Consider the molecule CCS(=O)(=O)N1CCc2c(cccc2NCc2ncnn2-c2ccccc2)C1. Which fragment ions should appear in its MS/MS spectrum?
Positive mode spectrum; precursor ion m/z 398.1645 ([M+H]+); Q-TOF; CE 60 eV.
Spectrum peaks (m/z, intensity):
77.0401 7
91.0554 7
92.0519 2
104.0507 7
117.0583 8
118.0656 5
119.0637 11
130.0661 4
131.0651 9
132.0819 21
133.0895 16
144.0703 23
146.0719 100
147.0922 3
158.0721 6
159.0927 30
CCS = 185.7
